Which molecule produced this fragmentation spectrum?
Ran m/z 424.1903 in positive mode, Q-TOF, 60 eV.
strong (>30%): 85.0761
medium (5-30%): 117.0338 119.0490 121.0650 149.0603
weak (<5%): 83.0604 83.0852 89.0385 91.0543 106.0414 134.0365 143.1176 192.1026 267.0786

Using [M+H]+, the arithmetic 424.1903 - 1.0073 gives 423.1830 Da for M.
formula_candidates=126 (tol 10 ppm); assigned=C20H29N3O5S; error=+0.5 ppm; rdbe=8
Consistent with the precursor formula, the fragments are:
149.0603 C9H9O2+, loss of C11H21N3O3S
121.0650 C8H9O+, loss of C12H21N3O4S
119.0490 C8H7O+, loss of C12H23N3O4S
117.0338 C8H5O+, loss of C12H25N3O4S
91.0543 C7H7+, loss of C13H23N3O5S
85.0761 C4H9N2+, loss of C16H21NO5S
83.0604 C4H7N2+, loss of C16H23NO5S
For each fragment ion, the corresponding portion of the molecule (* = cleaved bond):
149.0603 *c1cc(C(=O)OC)ccc1C
121.0650 *C(=O)c1ccc(C)c(*)c1
119.0490 *C(=O)c1ccc(C)c(*)c1
117.0338 *C(=O)c1ccc(C)c(*)c1
Solution: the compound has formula C20H29N3O5S and SMILES COC(=O)c1ccc(C)c(S(=O)(=O)N2CCN(C(=O)NC3CCCCC3)CC2)c1.
